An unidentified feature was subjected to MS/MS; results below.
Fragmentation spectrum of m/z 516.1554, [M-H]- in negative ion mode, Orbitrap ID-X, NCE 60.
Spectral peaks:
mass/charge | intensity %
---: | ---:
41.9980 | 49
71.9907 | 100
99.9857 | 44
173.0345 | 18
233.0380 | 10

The [M-H]- assignment implies a neutral mass of 516.1554 + 1.0073 = 517.1627 Da.
At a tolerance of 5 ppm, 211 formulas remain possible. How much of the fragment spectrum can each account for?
C17H34F3NO9S2 -0.1 ppm, 100%
C15H31N7O9S2 +0.4 ppm, 100%
C21H29F2N5O4S2 -0.4 ppm, 100%
C26H32ClN3O2S2 +0.4 ppm, 100%
C23H27N5O7S -0.9 ppm, 100%
Both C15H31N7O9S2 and C23H27N5O7S rationalize the MS/MS pattern to the same extent, and the correct formula is C23H27N5O7S (-0.9 ppm, RDBE 13).
Top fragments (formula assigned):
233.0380 C11H9N2O2S-, loss of C12H17N3O5
99.9857 C3H2NOS-, loss of C20H24N4O6
71.9907 C2H2NS-, loss of C21H24N4O7
41.9980 CNO-, loss of C22H26N4O6S; cyanate
We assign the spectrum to piperacillin, formula C23H27N5O7S, SMILES CCN1CCN(C(=O)NC(C(=O)NC2C(=O)N3C2SC(C)(C)C3C(=O)O)c2ccccc2)C(=O)C1=O.
